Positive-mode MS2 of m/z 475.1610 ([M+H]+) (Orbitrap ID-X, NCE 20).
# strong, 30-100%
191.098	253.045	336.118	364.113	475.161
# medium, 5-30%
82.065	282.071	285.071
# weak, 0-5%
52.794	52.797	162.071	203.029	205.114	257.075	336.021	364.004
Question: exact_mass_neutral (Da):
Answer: 474.1537
Question: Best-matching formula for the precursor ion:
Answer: C23H25F2N4O3S+
Question: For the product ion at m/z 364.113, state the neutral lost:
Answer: C6H6FN
Question: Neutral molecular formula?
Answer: C23H24F2N4O3S
Question: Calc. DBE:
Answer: 13
Question: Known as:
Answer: N-(2-fluorophenyl)-1-{[1-(4-fluorophenyl)-3,5-dimethyl-1H-pyrazol-4-yl]sulfonyl}piperidine-4-carboxamide
Question: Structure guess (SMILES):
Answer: Cc1nn(-c2ccc(F)cc2)c(C)c1S(=O)(=O)N1CCC(C(=O)Nc2ccccc2F)CC1
